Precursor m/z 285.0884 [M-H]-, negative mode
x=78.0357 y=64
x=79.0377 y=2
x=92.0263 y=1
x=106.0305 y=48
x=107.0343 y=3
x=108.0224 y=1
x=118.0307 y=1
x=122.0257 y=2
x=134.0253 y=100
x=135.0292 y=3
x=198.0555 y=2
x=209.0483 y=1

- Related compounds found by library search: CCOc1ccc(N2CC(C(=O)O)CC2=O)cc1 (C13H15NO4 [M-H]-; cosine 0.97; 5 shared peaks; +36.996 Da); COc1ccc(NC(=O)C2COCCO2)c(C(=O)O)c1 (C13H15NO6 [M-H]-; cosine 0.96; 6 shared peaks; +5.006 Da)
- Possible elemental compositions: C15H14N2O4 (+1.1 ppm), C10H14F4N2O3 (+5.7 ppm), C8H11FN8O3 (+6.5 ppm), C13H11FN6O (-7.6 ppm); 41 CHNOPSFCl formulas within 10 ppm
- Assigned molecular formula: C15H14N2O4
- Can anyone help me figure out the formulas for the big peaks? 134.0253 C7H4NO2-, 106.0305 C6H4NO-, 78.0357 C5H4N-
- Proposed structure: c1cc(C(=O)Nc2ccc(OCC)cc2)ccc1[N+](=O)[O-]
- MS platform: Bruker timsTOF Pro 2
- Energy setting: 60 eV
- Collision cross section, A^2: 169.2
